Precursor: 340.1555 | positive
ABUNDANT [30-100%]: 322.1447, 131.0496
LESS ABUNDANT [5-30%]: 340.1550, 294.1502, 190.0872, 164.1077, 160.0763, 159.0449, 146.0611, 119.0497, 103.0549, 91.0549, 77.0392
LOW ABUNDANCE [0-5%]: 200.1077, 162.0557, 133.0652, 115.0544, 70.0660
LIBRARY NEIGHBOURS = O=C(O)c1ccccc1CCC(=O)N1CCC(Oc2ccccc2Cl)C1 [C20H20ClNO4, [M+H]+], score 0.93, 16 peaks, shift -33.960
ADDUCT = [M+H]+
FORMULA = C20H21NO4
RDBE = 11
SMILES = O=C(O)c1ccccc1CCC(=O)N1CCC(Oc2ccccc2)C1
INSTRUMENT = Bruker timsTOF Pro 2
COLLISION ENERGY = stepped 20/40/60 eV
CCS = 258.2
